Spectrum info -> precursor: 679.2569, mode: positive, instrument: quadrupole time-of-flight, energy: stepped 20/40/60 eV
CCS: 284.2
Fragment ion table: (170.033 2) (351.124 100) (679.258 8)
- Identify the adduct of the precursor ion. [2M+Na]+
- What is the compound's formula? C17H17FN4O2
- Any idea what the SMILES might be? O=c1cc(CN2CCOC(c3ccccc3F)C2)[nH]c2ccnn12
- Name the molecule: 5-{[2-(2-fluorophenyl)morpholin-4-yl]methyl}-4H,7H-pyrazolo[1,5-a]pyrimidin-7-one
